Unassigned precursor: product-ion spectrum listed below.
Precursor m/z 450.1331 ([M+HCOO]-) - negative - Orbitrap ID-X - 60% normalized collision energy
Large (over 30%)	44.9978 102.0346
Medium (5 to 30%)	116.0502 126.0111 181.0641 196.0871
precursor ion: C23H21ClN5O3-
fragments: 196.0871 C12H10N3-; 126.0111 C6H5ClN-; 116.0502 C8H6N-; 102.0346 C7H4N-
formula: C22H20ClN5O
class: Diazinanes / Piperazines
groups: lactam, tertiary amine, nitrile, benzene ring, piperazine, imidazole, aryl chloride
smiles: N#Cc1ccc(Cn2cncc2CN2CCN(c3cccc(Cl)c3)C(=O)C2)cc1
